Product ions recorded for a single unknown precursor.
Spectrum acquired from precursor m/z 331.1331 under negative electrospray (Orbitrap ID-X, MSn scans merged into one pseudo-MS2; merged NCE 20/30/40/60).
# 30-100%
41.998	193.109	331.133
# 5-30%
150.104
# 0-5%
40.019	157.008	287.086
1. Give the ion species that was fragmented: [M-H]-
2. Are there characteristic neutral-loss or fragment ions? 41.998 = cyanate
3. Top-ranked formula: C17H21ClN4O
4. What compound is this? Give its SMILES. O=C(NCCc1ccc(Cl)cc1)c1cc(C2CCCN2C)[nH]n1
